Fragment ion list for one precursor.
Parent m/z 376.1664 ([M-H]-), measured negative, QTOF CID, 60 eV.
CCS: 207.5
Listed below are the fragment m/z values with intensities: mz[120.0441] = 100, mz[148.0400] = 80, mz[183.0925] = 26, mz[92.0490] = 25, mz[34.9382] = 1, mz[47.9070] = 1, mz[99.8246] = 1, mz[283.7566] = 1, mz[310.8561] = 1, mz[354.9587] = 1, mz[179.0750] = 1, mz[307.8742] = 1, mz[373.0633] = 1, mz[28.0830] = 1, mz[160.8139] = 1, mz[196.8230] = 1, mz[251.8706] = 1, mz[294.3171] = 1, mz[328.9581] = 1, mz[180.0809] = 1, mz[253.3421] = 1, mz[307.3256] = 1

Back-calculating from [M-H]-, 376.1664 + 1.0073 yields a neutral mass of 377.1737 Da.
The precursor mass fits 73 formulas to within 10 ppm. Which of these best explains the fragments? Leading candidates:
C12H21F2N9O3 +0.4 ppm, 92%
C22H23N3O3 -0.7 ppm, 92%
C10H23F4N9S +0.9 ppm, 92%
Coverage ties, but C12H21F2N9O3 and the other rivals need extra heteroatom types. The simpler C22H23N3O3 is right (-0.7 ppm; RDBE 13).
Which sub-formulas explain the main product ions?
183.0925 C12H11N2-, loss of C10H11NO3
148.0400 C8H6NO2-, loss of C14H16N2O
120.0441 C7H6NO-, loss of C15H16N2O2
92.0490 C6H6N-, loss of C16H16N2O3
Identified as COc1ccc(NC(=O)C2CCOC2c2cnn(-c3ccccc3)c2)c(C)c1 (molecular formula C22H23N3O3).
